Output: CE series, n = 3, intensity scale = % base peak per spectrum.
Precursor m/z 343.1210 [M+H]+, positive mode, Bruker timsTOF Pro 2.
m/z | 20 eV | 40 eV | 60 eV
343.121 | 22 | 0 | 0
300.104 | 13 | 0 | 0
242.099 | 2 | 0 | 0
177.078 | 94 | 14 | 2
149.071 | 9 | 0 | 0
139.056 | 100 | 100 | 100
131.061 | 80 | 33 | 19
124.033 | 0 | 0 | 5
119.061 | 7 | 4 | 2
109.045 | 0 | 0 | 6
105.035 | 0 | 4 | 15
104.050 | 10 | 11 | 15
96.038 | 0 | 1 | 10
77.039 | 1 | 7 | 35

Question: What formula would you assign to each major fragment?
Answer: 139.056 C8H8FO+; 77.039 C6H5+
Question: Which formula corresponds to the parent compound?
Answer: C17H15FN4O3
Question: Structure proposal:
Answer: COc1ccc(CC(=O)OCc2nnnn2-c2ccccc2)cc1F
